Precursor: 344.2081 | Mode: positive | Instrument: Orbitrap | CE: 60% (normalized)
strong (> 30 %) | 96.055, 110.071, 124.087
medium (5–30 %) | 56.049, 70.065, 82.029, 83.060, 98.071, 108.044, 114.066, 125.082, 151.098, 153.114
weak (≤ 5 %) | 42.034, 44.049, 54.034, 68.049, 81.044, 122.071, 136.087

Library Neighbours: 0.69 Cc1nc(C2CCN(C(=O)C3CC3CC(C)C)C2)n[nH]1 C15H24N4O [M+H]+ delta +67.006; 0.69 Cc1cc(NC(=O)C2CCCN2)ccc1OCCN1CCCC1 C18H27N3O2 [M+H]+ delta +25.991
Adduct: [M+H]+
Candidate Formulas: C18H25N5O2 (0.0 ppm), C9H27FN9O2P (-0.3 ppm), C18H33NOS2 (+1.4 ppm), C10H29N7O4S (+1.9 ppm); 15 CHNOPSFCl formulas within 5 ppm
Formula: C18H25N5O2
Fragments: 153.114 C7H13N4+; 125.082 C5H9N4+; 124.087 C6H10N3+; 110.071 C5H8N3+; 108.044 C6H6NO+; 98.071 C4H8N3+; 96.055 C4H6N3+; 70.065 C4H8N+
Groups: urea, benzene ring, pyrazole
Smiles: CCC(C)Oc1ccc(NC(=O)N2CCCn3nc(N)cc3C2)cc1
